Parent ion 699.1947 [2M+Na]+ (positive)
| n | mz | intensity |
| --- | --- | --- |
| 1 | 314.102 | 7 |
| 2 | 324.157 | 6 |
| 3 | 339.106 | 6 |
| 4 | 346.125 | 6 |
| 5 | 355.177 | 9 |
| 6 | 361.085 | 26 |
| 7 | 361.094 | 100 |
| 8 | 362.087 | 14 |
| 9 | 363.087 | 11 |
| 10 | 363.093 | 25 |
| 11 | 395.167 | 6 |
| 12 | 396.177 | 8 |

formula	C16H19ClN2O4
precursor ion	C32H38Cl2N4NaO8+
instrument	Bruker timsTOF Pro 2
collision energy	20 eV
ccs	260.4
